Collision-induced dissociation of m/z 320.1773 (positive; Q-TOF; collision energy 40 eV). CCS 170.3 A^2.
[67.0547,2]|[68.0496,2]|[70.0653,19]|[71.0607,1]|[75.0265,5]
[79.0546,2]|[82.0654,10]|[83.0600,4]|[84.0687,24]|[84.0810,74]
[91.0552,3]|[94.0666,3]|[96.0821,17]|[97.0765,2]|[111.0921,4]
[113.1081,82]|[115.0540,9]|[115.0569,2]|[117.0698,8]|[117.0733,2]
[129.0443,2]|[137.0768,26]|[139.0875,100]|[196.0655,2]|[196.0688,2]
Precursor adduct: [M+H]+
What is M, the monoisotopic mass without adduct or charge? 319.1696
What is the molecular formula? C17H22FN3O2
Peak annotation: 137.0768 C9H10F+, 113.1081 C6H13N2+, 84.0810 C5H10N+, 84.0687 C4H8N2+, 70.0653 C4H8N+
Inferred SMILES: Cc1cc(F)ccc1CCNC(=O)N1CCN(C2CC2)C(=O)C1
